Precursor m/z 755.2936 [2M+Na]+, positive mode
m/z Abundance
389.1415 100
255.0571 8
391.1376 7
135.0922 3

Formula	C20H22N4OS
Precursor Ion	C40H44N8NaO2S2+
Smiles	c1(Cc2nc(C)c(C(=O)NC3CCCc4nn(C)cc43)s2)ccccc1
Instrument	Bruker timsTOF Pro 2
Collision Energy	40 eV
Ccs	258.2
